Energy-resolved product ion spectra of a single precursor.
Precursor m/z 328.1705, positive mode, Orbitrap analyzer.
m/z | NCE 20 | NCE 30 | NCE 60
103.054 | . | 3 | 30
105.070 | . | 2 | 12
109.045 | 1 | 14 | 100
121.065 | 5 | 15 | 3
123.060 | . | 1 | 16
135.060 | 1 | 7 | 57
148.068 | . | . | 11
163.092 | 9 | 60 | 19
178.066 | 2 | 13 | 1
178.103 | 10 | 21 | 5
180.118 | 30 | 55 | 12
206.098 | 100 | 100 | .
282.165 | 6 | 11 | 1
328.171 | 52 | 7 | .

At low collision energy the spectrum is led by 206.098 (C12H13FNO+); at high energy, 109.045 (C7H6F+) takes over.
1. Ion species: [M+H]+
2. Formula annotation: C20H22FNO2
3. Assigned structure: O=C(C(O)Cc1ccccc1)N1CCC(c2ccc(F)cc2)CC1
